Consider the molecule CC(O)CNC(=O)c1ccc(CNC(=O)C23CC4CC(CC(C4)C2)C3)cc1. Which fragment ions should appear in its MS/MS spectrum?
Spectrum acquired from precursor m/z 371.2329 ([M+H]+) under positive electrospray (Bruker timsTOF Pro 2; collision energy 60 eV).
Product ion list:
# Ion m/z,RA
135.117,100
296.165,9
93.070,7
107.086,7
79.055,5
91.055,4
Ion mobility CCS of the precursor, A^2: 207.3
